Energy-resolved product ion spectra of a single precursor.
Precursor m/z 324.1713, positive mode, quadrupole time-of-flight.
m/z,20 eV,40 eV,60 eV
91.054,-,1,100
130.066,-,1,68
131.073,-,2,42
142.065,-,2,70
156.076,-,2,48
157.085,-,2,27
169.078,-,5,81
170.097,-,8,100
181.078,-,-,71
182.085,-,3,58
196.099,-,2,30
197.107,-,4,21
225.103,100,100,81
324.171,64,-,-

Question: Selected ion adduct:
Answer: [M+H]+
Question: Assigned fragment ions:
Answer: 225.103 C14H13N2O+; 197.107 C13H13N2+; 196.099 C13H12N2+; 182.085 C12H10N2+; 181.078 C12H9N2+; 169.078 C11H9N2+; 91.054 C7H7+
Question: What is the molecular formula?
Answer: C19H21N3O2
Question: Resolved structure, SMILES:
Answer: Cc1ccccc1-n1nc(C(=O)N2C3COCC2C3)c2c1CCC2
